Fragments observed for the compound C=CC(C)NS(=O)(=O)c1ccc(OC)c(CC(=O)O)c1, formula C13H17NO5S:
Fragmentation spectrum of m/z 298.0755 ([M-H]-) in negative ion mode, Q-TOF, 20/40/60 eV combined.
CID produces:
* 79.9579[12] = O3S-
* 121.0295[8] = C7H5O2-
* 122.0378[35] = C7H6O2-
* 148.0168[4] = C8H4O3-
* 184.9922[34] = C7H5O4S-
* 185.9999[47]
* 199.0069[4] = C8H7O4S-
* 211.9795[12]
* 268.0291[11] = C11H10NO5S-
* 282.0446[5] = C12H12NO5S-
* 283.0530[19] = C12H13NO5S-
* 298.0761[100] = C13H16NO5S-
